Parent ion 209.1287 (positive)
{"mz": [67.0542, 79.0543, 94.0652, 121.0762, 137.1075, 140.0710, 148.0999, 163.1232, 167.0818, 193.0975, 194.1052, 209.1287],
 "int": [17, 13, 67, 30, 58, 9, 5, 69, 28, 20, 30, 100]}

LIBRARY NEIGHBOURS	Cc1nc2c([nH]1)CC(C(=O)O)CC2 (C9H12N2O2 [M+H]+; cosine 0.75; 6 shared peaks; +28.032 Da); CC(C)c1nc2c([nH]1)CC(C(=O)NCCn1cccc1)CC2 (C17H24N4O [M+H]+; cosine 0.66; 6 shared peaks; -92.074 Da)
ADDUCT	[M+H]+
NEUTRAL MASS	208.1212
FORMULA	C11H16N2O2
FRAGMENTS	194.1052 C10H14N2O2+, 193.0975 C10H13N2O2+, 167.0818 C8H11N2O2+, 163.1232 C10H15N2+, 137.1075 C8H13N2+, 121.0762 C7H9N2+, 94.0652 C6H8N+, 67.0542 C5H7+
SMILES	CC(C)c1nc2c([nH]1)CC(C(=O)O)CC2
INSTRUMENT	Orbitrap ID-X
COLLISION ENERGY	45% (normalized)
